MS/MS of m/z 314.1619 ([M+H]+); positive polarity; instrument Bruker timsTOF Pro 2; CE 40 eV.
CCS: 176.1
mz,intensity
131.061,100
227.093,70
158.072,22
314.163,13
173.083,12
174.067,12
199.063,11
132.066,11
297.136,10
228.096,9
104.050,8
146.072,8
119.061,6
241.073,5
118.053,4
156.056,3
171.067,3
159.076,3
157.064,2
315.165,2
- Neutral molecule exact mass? 313.1539
- Which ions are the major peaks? 297.136 C16H17N4O2+, 227.093 C12H11N4O+, 199.063 C10H7N4O+, 173.083 C9H9N4+, 158.072 C9H8N3+, 146.072 C8H8N3+, 131.061 C8H7N2+, 119.061 C7H7N2+
- Neutral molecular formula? C16H19N5O2
- Unsaturation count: 10
- Report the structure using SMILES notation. CC(C)CC(C(N)=O)c1nc(Cn2cnc3ccccc32)no1
